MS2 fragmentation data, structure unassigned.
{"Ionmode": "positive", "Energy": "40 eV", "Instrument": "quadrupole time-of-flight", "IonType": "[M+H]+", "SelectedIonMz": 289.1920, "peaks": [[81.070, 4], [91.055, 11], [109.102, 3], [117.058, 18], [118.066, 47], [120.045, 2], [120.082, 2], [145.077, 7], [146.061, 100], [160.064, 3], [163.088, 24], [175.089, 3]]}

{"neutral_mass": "288.1838", "fragments": "175.089 C10H11N2O+, 163.088 C9H11N2O+, 146.061 C9H8NO+, 145.077 C9H9N2+, 118.066 C8H8N+, 117.058 C8H7N+, 91.055 C7H7+, 81.070 C6H9+", "formula": "C17H24N2O2", "smiles": "CC(C)C(O)C1(CNC(=O)c2cccnc2C2CC2)CC1"}
